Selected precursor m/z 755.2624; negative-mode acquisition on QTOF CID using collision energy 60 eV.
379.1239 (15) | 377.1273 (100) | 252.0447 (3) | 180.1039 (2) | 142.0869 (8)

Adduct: [2M-H]-
Neutral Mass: 378.1346
Formula: C19H23ClN2O4
Fragments: 377.1273 C19H22ClN2O4-, 142.0869 C7H12NO2-
Smiles: CN1C(=O)CC(C(=O)NC2CCC(C(=O)O)CC2)C1c1cccc(Cl)c1
